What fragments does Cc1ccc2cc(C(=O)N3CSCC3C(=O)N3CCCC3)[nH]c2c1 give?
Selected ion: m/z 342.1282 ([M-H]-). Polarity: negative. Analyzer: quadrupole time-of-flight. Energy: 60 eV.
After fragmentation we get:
[129.058,57] C9H7N-,[130.067,100] C9H8N-,[172.076,8] C11H10NO-
